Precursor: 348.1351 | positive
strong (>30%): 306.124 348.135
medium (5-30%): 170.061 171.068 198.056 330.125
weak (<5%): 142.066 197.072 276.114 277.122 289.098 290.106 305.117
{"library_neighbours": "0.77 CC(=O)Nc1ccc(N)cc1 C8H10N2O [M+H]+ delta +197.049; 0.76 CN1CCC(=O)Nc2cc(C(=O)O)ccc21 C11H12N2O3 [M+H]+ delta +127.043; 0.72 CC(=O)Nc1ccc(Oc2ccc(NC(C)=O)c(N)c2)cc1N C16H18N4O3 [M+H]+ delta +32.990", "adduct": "[M+H]+", "neutral_mass": "347.1270", "candidate_formulas": "C17H24ClF2NS (-2.3 ppm), C20H17N3O3 (+2.4 ppm), C11H22N7O2PS (-4.3 ppm), C14H18N7O2P (+5.4 ppm), C13H22N3O6P (+9.2 ppm); 76 CHNOPSFCl formulas within 10 ppm", "formula": "C20H17N3O3", "neutral_losses": "C2H2O (ketene) to 306.124", "smiles": "c1cc(Oc2cccc(C(=O)Nc3cccc(NC(C)=O)c3)c2)ccn1", "instrument": "Bruker timsTOF Pro 2", "collision_energy": "40 eV", "ccs": "181.7"}
